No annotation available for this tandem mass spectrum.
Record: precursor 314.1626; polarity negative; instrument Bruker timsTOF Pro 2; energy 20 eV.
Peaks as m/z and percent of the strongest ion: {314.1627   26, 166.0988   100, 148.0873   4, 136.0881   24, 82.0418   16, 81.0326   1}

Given [M-H]-, one obtains M = 314.1626 + 1.0073 = 315.1699 Da.
Of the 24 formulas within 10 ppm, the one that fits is C16H21N5O2 (+1.1 ppm, RDBE 9).
Observed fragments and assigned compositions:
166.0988 C8H12N3O-, loss of C8H8N2O
148.0873 C8H10N3-, loss of C8H10N2O2
136.0881 C7H10N3-, loss of C9H10N2O2
82.0418 C3H4N3-, loss of C13H16N2O2
Fragment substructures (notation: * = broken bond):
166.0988 *Nc1ccnn1CC1CCOC1
82.0418 *Nc1ccnn1*
Our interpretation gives 3-{1-[(oxolan-3-yl)methyl]-1H-pyrazol-5-yl}-1-[1-(pyridin-2-yl)ethyl]urea (C16H21N5O2): CC(NC(=O)Nc1ccnn1CC1CCOC1)c1ccccn1
